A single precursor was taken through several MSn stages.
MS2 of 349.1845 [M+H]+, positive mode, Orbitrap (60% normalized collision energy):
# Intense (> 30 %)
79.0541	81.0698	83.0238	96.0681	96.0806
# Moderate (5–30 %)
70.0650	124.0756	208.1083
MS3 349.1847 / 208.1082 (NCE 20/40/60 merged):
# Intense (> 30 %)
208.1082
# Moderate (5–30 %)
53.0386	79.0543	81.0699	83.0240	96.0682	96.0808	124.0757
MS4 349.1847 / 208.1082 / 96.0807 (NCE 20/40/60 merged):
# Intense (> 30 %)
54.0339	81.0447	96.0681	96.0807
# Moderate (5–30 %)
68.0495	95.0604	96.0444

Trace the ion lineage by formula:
C15H24F3N4O2+, minus C5H10F3N gives C10H14N3O2+, minus C4H4N2O2 gives C6H10N+
- Formula: C15H23F3N4O2
- Structure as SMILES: Cc1noc(CC2CCCN(C(=O)NC(C(C)C)C(F)(F)F)C2)n1
